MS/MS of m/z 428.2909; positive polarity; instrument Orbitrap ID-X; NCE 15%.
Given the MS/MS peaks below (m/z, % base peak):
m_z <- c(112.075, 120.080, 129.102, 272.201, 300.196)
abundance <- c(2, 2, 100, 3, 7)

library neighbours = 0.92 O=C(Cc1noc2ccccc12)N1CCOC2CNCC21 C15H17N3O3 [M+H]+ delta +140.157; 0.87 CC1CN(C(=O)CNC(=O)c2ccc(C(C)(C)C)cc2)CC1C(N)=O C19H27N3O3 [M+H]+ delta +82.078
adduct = [M+H]+
formula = C25H37N3O3
fragments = 300.196 C19H26NO2+; 129.102 C6H13N2O+
smiles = CC(C)C1CCC(C(=O)NC(Cc2ccccc2)C(=O)N2CCC(C(N)=O)CC2)CC1
